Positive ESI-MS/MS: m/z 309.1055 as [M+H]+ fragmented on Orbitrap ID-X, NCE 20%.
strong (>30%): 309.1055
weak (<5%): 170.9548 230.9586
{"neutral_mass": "308.0983", "candidate_formulas": "C18H16N2OS (-0.4 ppm), C8H20ClF2N4O2P (+0.6 ppm), C14H19ClF2O3 (-2.8 ppm), C9H16F4N2O5 (-4.3 ppm), C20H17ClO (+4.6 ppm); 24 CHNOPSFCl formulas within 5 ppm", "formula": "C18H16N2OS", "smiles": "Cc1ccc2sc(-c3ccc(NC(=O)C4CC4)cc3)nc2c1", "name": "N-[4-(5-methyl-1,3-benzothiazol-2-yl)phenyl]cyclopropanecarboxamide"}
